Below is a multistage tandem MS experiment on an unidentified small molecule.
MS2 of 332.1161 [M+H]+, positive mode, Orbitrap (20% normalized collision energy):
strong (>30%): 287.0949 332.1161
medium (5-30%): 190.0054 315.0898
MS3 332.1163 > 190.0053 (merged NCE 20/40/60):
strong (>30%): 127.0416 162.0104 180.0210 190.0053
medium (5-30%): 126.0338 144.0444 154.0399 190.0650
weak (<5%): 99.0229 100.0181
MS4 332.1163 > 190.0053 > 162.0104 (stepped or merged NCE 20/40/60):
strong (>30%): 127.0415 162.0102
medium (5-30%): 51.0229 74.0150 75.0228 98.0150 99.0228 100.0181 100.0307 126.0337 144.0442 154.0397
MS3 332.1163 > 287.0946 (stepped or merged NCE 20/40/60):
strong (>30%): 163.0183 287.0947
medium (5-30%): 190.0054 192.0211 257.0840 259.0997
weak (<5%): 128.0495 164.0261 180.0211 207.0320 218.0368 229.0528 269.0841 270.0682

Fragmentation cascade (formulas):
C17H19ClN3O2+ -(C7H14N2O)-> C10H5ClNO+ -(CO)-> C9H5ClN+
C17H19ClN3O2+ -(CH3NO)-> C16H16ClN2O+
{"formula": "C17H18ClN3O2", "smiles": "NC(=O)C1(NC(=O)c2ccc(Cl)c3ncccc23)CCCCC1"}
